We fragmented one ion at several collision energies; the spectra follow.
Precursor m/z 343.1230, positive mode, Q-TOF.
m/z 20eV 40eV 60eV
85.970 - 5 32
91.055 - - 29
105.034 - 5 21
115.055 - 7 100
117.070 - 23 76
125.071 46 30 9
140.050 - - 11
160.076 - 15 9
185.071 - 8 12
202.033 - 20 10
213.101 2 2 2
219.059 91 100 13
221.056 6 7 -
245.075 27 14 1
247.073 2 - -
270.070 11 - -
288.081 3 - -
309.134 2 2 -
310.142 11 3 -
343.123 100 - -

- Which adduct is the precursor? [M+H]+
- Fragment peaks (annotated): 245.075 C13H13N2OS+, 219.059 C11H11N2OS+, 202.033 C11H8NOS+, 185.071 C11H9N2O+, 125.071 C6H9N2O+
- Give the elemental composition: C17H18N4O2S
- What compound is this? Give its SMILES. CCc1nnc(C(C)Sc2nc(=O)c(C)c(-c3ccccc3)[nH]2)o1
